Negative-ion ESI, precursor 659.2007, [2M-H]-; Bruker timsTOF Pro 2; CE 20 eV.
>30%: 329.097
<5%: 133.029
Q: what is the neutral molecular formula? C17H18N2O3S
Assign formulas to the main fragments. 329.097 C17H17N2O3S-
What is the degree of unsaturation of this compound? 10
Tentative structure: O=C(Cc1ccccc1O)N1CCN(C(=O)c2ccsc2)CC1
